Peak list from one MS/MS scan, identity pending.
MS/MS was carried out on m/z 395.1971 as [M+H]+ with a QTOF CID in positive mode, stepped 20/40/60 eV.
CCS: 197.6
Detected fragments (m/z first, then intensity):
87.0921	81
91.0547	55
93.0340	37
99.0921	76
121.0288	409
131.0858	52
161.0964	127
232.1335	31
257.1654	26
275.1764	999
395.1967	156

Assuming [M+H]+, what neutral mass results? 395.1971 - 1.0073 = 394.1898 Da.
Formula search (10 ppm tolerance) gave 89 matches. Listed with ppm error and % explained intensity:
C16H26N8O2S -0.3 ppm, 100%
C23H26N2O4 +1.4 ppm, 100%
C20H27FN2O5 -1.5 ppm, 100%
C13H24F2N8O4 +2.5 ppm, 100%
Coverage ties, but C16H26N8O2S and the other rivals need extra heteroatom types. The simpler C23H26N2O4 is right (+1.4 ppm; RDBE 12).
Proposed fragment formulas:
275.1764 C16H23N2O2+, loss of C7H4O2
161.0964 C11H13O+, loss of C12H14N2O3
121.0288 C7H5O2+, loss of C16H22N2O2
99.0921 C5H11N2+, loss of C18H16O4
87.0921 C4H11N2+, loss of C19H16O4
Fragmentation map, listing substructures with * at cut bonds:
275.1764 *N1CCN(C(=O)COc2ccc3c(c2)CCCC3)CC1
161.0964 *COc1ccc2c(c1)CCCC2
121.0288 *C(=O)c1ccccc1O
87.0921 *N1CCN(*)CC1
On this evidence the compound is 1-[4-(2-hydroxybenzoyl)piperazin-1-yl]-2-(5,6,7,8-tetrahydronaphthalen-2-yloxy)ethan-1-one (C23H26N2O4), SMILES c12cc(OCC(=O)N3CCN(C(=O)c4ccccc4O)CC3)ccc1CCCC2.
